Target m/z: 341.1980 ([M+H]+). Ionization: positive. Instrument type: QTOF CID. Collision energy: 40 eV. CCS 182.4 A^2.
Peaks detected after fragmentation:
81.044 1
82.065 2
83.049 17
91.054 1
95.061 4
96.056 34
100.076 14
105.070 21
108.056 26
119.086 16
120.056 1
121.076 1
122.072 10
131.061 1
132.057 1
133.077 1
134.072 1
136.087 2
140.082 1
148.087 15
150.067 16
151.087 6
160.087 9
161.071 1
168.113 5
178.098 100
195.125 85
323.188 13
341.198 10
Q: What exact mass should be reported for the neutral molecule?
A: 340.1899
Q: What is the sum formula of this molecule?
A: C19H24N4O2
Q: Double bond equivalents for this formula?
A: 10
Q: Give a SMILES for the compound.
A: Cc1ccccc1CCC(=O)NC1CCOCC1Nc1ccncn1
